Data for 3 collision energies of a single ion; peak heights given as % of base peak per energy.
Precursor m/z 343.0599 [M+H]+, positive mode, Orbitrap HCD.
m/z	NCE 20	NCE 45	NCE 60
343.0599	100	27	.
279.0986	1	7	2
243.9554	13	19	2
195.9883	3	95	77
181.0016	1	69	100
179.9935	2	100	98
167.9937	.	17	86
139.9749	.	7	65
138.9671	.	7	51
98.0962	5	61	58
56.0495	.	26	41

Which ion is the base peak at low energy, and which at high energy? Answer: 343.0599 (C14H19N2O2S3+) and 181.0016 (C8H7NS2+), respectively.
Q: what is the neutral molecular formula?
C14H18N2O2S3
Top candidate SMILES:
Cc1nc(-c2ccc(S(=O)(=O)N3CCC(C)CC3)s2)cs1
